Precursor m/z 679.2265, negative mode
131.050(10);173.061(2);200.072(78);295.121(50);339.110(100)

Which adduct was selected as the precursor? [2M-H]-. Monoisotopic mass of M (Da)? 340.1172. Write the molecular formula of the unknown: C17H16N4O4. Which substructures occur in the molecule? carboxylic acid, amide, benzene ring, furan. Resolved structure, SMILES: Cc1cccc2c(C(=O)N3Cc4nnc(C)n4CC3C(=O)O)coc12. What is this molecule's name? 3-methyl-7-(7-methyl-1-benzofuran-3-carbonyl)-5H,6H,7H,8H-[1,2,4]triazolo[4,3-a]pyrazine-6-carboxylic acid. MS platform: Bruker timsTOF Pro 2. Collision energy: 20/40/60 eV combined. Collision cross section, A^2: 249.9.
